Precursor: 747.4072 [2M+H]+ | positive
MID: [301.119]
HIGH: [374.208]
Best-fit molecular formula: C20H27N3O4. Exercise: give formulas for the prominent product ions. 374.208 C20H28N3O4+. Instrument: Bruker timsTOF Pro 2. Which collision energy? 20 eV. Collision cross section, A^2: 275.1.
